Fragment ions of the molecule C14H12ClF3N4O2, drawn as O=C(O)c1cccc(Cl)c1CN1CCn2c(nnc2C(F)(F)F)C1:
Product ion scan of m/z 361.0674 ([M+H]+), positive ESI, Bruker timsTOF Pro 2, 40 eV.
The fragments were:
strong (>30%): 169.006
medium (5-30%): 193.070 194.038 343.058
weak (<5%): 77.039 113.016 125.015 138.028 150.028 153.011 166.006 166.990 188.991 191.054 192.062
